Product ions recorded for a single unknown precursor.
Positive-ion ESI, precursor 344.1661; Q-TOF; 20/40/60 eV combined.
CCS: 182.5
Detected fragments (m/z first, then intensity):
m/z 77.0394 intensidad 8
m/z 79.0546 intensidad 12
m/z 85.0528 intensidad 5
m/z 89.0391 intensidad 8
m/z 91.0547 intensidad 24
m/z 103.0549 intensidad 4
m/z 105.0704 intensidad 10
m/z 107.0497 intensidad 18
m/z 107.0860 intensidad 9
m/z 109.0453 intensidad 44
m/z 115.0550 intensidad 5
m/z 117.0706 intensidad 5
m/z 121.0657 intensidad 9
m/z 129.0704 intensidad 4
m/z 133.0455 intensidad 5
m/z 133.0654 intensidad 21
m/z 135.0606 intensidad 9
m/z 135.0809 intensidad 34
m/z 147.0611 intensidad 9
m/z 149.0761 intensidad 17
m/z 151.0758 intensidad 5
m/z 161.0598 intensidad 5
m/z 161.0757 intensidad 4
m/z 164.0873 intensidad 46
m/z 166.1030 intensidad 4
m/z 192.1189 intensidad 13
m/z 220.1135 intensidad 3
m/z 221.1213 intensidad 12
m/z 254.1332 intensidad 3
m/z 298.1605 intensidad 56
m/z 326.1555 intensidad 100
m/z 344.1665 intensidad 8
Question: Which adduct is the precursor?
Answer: [M+H]+
Question: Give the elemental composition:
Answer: C20H22FNO3
Question: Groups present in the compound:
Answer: amide; alcohol; benzene ring; aryl fluoride
Question: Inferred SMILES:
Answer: CC(Oc1cccc(CO)c1)C(=O)N1CC(Cc2ccccc2F)C1
Question: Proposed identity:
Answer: 1-{3-[(2-fluorophenyl)methyl]azetidin-1-yl}-2-[3-(hydroxymethyl)phenoxy]propan-1-one
